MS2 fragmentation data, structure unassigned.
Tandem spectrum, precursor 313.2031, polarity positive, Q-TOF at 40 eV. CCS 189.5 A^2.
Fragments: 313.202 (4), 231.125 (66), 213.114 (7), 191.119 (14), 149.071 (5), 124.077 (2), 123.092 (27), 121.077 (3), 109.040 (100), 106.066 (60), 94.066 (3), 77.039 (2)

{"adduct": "[M+H]+", "formula": "C18H24N4O", "name": "1-cyclohexyl-5-methyl-N-[(6-methylpyridin-3-yl)methyl]-1H-pyrazole-4-carboxamide", "smiles": "Cc1ccc(CNC(=O)c2cnn(C3CCCCC3)c2C)cn1"}
